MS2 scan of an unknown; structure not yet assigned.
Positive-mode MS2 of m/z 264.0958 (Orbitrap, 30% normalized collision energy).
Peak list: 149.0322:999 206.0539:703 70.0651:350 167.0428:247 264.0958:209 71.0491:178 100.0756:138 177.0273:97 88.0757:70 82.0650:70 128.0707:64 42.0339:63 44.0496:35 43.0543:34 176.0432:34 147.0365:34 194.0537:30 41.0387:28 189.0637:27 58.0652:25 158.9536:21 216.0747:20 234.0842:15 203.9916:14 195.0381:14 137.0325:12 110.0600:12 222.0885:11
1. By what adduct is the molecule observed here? [M+H]+
2. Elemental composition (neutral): C10H12F3N3O2
3. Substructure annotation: amide, alcohol, pyrazole, trifluoromethyl
4. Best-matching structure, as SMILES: O=C(Cn1ccc(C(F)(F)F)n1)N1CC(CO)C1
